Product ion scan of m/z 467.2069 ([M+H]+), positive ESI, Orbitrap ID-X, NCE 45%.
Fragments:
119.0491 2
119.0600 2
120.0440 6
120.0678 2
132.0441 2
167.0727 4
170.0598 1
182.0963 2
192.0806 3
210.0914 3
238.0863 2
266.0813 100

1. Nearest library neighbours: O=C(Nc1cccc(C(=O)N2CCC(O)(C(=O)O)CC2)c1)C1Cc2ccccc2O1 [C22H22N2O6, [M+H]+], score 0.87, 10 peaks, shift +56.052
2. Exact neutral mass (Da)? 466.2005
3. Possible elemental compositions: C18H32F2N6O2S2 (0.0 ppm), C17H34ClF3N4O3S (+0.9 ppm), C19H31F5O7 (+1.3 ppm), C28H26N4O3 (-1.9 ppm); 116 CHNOPSFCl formulas within 5 ppm
4. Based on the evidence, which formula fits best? C28H26N4O3
5. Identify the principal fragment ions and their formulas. 266.0813 C16H12NO3+; 167.0727 C12H9N+; 120.0440 C7H6NO+
6. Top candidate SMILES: O=C(Nc1cccc(C(=O)N2CCC(c3c[nH]c4ncccc34)CC2)c1)C1Cc2ccccc2O1
